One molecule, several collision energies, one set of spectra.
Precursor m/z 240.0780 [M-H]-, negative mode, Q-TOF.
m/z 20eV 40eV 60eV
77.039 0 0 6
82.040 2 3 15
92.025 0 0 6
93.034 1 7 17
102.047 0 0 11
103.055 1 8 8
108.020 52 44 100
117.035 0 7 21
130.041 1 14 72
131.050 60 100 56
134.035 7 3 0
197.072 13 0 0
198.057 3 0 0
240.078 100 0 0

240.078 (C13H10N3O2-) dominates at low energy and 108.020 (C4H2N3O-) at high energy.
Q: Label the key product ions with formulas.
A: 197.072 C12H9N2O-; 131.050 C9H7O-; 130.041 C7H4N3-; 117.035 C8H5O-; 108.020 C4H2N3O-; 102.047 C8H6-; 93.034 C6H5O-; 82.040 C3H4N3-
Q: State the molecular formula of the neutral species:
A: C13H11N3O2
Q: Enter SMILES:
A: O=C(Nc1cc[nH]n1)C1=Cc2ccccc2OC1
Q: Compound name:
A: N-(1H-pyrazol-3-yl)-2H-chromene-3-carboxamide
